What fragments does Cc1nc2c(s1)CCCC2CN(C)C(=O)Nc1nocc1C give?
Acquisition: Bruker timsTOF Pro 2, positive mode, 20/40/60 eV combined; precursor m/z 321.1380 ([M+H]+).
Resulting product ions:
91.055|15; 125.040|20; 126.039|7 [C6H8NS+]; 154.069|31 [C8H12NS+]; 166.069|45 [C9H12NS+]; 197.112|100 [C10H17N2S+]; 199.108|6
Ion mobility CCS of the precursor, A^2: 169.6
